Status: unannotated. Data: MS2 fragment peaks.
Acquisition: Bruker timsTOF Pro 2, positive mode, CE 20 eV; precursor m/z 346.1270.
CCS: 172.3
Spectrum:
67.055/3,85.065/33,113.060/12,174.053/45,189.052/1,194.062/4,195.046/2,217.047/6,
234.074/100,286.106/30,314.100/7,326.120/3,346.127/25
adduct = [M+H]+
formula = C16H18F3NO4
smiles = COC(=O)C(NC(=O)C1CCOCC1)c1ccccc1C(F)(F)F
